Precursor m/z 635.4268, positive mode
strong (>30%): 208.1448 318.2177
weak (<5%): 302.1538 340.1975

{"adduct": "[2M+H]+", "formula": "C18H27N3O2", "precursor_ion": "C36H55N6O4+", "name": "4-[(4-cyclohexanecarbonylpiperazin-1-yl)methyl]-1-methyl-1,2-dihydropyridin-2-one", "smiles": "C(c1ccn(C)c(=O)c1)N1CCN(C(=O)C2CCCCC2)CC1", "instrument": "Bruker timsTOF Pro 2", "collision_energy": "40 eV", "ccs": "252.9"}
